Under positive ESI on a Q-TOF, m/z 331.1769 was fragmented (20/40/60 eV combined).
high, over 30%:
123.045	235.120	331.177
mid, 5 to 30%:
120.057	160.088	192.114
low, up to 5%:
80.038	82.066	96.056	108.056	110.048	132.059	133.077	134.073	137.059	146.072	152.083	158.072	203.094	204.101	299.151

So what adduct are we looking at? [M+H]+
Uncharged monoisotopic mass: 330.1692
Determine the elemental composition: C17H22N4O3
Assign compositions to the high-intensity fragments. 235.120 C11H15N4O2+, 160.088 C9H10N3+, 123.045 C7H7O2+
Output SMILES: COC1CC(CNC(=O)c2oc(C)cc2C)N(c2ccncn2)C1
Putative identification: N-{[(2R,4R)-4-methoxy-1-(pyrimidin-4-yl)pyrrolidin-2-yl]methyl}-3,5-dimethylfuran-2-carboxamide
